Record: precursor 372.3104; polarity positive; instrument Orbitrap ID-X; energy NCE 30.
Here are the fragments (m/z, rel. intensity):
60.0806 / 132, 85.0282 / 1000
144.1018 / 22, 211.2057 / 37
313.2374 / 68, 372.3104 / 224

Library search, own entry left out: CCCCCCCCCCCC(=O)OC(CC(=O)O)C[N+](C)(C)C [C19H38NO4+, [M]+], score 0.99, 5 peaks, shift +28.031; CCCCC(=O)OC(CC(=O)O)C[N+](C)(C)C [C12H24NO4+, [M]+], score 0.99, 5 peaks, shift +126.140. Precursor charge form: [M]+. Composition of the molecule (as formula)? C21H42NO4+. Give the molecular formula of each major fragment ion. 313.2374 C18H33O4+, 85.0282 C4H5O2+, 60.0806 C3H10N+. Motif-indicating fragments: 85.0282 = acylcarnitine marker, 60.0806 = protonated trimethylamine. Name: Tetradecanoylcarnitine. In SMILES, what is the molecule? CCCCCCCCCCCCCC(=O)OC(CC(=O)O)C[N+](C)(C)C. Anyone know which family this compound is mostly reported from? Hominidae.
